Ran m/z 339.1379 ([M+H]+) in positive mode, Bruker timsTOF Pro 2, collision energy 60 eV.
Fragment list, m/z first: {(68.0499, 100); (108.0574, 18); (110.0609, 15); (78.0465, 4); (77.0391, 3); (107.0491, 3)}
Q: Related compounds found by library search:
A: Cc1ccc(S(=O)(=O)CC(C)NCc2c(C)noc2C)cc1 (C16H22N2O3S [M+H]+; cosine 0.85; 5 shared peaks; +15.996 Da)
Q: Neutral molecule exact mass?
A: 338.1300
Q: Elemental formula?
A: C16H22N2O4S
Q: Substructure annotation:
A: sulfone; methoxy; tertiary amine; benzene ring
Q: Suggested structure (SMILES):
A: COc1cccc(S(=O)(=O)CCN(C)Cc2c(C)noc2C)c1
